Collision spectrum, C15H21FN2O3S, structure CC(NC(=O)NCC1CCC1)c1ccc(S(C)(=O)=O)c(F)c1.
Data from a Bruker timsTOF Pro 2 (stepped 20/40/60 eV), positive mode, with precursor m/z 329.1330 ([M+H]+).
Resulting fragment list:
    "86.0976","7" <C5H12N+>
    "91.0556","15"
    "96.0374","2" <C6H5F+>
    "109.0457","10" <C7H6F+>
    "111.0610","5"
    "119.0498","3"
    "122.0532","2" <C8H7F+>
    "129.1029","17" <C6H13N2O+>
    "139.0564","49"
    "201.0385","17" <C9H10FO2S+>
    "218.0651","3" <C9H13FNO2S+>
    "329.1335","100" <C15H22FN2O3S+>
CCS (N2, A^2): 177.4
